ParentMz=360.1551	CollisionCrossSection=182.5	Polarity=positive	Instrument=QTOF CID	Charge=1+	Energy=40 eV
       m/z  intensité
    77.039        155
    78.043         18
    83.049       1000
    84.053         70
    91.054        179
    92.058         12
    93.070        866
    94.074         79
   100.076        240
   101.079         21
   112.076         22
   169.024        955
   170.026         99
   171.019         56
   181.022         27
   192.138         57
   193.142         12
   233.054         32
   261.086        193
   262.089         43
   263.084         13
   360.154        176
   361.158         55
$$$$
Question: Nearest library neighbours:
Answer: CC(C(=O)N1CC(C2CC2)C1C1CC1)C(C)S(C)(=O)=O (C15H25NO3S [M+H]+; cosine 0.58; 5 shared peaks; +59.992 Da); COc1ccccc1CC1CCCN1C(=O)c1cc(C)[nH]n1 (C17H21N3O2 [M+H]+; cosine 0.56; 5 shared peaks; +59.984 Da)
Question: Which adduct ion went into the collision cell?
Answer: [M+H]+
Question: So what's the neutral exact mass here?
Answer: 359.1468
Question: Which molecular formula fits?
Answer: C19H22FN3OS
Question: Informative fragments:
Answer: 77.039 = phenyl
Question: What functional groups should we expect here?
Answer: amide; benzene ring; pyrrolidine; thiazole; aryl fluoride
Question: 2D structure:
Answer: CC1(C(=O)NCC23CCC(CC2)N3c2nc3cccc(F)c3s2)CC1
